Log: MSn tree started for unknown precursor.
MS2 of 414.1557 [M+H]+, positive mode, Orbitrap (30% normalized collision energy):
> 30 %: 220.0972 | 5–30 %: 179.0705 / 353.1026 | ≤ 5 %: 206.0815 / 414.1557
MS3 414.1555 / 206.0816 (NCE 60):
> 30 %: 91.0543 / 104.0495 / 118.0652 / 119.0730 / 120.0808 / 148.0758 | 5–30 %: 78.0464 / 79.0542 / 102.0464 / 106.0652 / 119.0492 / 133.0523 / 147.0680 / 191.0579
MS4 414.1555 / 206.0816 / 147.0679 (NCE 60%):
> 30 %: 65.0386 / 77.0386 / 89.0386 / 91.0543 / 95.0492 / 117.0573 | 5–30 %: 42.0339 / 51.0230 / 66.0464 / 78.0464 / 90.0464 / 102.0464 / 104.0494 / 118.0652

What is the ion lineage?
C22H24NO7+, minus C11H12O4 gives C11H12NO3+, minus C2H3O2 gives C9H9NO+
formula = C22H23NO7
smiles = COc1ccc2c(c1OC)C(=O)OC2C1c2c(cc3c(c2OC)OCO3)CCN1C
name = noscapine
